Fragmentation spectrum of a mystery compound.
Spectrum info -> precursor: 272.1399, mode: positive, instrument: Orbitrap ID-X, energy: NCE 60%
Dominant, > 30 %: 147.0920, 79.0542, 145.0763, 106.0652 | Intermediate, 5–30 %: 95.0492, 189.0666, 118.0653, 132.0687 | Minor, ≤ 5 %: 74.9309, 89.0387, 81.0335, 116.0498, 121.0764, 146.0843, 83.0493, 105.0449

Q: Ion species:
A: [M+H]+
Q: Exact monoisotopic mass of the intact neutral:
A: 271.1321
Q: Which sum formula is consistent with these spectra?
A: C15H17N3O2
Q: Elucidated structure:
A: Cc1ncc2c(n1)CCCC2NC(=O)Cc1ccco1
